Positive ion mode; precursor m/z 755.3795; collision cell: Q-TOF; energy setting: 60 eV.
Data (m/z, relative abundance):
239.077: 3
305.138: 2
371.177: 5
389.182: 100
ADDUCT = [2M+Na]+
FORMULA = C22H26N2O3
